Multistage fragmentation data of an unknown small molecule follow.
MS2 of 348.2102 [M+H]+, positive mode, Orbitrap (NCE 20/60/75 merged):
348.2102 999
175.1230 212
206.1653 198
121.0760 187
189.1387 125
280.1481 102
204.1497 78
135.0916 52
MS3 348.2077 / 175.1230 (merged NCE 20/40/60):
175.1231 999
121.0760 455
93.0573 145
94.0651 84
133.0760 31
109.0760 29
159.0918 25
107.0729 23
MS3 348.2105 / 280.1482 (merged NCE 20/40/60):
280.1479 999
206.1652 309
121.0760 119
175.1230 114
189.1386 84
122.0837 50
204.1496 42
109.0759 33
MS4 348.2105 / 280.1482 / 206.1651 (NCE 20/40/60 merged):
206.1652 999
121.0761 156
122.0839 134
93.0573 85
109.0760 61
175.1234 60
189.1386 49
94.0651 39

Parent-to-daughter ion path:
C19H30N3OS+, minus C8H15NOS gives C11H15N2+
C19H30N3OS+, minus C5H8 gives C14H22N3OS+, minus C2H2OS gives C12H20N3+
FORMULA	C19H29N3OS
SMILES	Cc1cc(N2CCC(CNC(=O)CSC3CCCC3)CC2)ccn1
